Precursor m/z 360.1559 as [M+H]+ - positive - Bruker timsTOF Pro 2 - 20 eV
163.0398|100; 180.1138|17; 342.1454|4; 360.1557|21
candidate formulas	C13H24F3N3O3S (-1.2 ppm), C18H21N3O5 (+1.4 ppm), C10H22FN5O8 (+9.4 ppm); 71 CHNOPSFCl formulas within 10 ppm
formula	C18H21N3O5
fragments	342.1454 C18H20N3O4+, 180.1138 C9H14N3O+, 163.0398 C9H7O3+
neutral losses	H2O (water) to 342.1454
smiles	Cc1noc(CC2(O)CCCN(C(=O)c3ccc4c(c3)OCCO4)C2)n1
name	1-(2,3-dihydro-1,4-benzodioxine-6-carbonyl)-3-[(3-methyl-1,2,4-oxadiazol-5-yl)methyl]piperidin-3-ol
